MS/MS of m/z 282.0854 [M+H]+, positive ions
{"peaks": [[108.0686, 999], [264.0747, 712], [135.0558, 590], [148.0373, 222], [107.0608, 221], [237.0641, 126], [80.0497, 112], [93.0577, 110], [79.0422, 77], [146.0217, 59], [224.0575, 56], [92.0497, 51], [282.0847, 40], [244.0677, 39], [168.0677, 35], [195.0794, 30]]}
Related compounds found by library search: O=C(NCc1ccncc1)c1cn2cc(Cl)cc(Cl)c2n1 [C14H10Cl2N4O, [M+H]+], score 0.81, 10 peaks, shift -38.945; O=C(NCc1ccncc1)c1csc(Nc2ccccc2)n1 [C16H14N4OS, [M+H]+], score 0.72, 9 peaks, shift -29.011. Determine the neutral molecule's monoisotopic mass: 281.0776. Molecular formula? C13H10F3N3O. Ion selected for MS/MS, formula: C13H11F3N3O+. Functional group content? amide; pyridine; trifluoromethyl. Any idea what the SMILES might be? O=C(NCc1ccncc1)c1ccc(C(F)(F)F)cn1. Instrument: Bruker timsTOF Pro 2. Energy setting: 40 eV. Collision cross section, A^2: 166.1.
